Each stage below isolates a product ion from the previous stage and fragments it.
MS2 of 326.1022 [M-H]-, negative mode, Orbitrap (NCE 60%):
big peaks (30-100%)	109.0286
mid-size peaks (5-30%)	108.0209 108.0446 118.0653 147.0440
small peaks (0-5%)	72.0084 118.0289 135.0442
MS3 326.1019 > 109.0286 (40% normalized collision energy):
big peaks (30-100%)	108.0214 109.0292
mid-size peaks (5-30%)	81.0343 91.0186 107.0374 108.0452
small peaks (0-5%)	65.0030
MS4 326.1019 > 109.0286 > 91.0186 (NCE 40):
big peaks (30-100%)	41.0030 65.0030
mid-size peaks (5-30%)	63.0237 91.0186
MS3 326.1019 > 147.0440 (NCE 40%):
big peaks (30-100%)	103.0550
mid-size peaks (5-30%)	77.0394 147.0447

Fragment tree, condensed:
C18H16NO5- -(C12H11NO3)-> C6H5O2- -(H2O)-> C6H3O-
C18H16NO5- -(C9H9NO3)-> C9H7O2-
Formula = C18H17NO5
Smiles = N(C(=O)C1COc2ccccc2O1)C(Cc1ccccc1)C(=O)O
